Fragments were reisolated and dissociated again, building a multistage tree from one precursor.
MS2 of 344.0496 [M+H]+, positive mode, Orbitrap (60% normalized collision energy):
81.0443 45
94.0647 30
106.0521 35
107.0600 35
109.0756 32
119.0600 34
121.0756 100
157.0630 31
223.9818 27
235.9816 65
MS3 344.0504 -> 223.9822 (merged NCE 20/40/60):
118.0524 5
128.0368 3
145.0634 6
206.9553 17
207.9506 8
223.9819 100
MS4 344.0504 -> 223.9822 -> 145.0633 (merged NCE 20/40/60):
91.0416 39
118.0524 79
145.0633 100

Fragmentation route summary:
C15H15BrN5+ -(C7H8N2)-> C8H7BrN3+ -(Br)-> C8H7N3+
Give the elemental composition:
C15H14BrN5
Proper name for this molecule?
6-bromo-4-{3-[(1H-imidazol-1-yl)methyl]azetidin-1-yl}quinazoline
Structure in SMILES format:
Brc1ccc2ncnc(N3CC(Cn4ccnc4)C3)c2c1
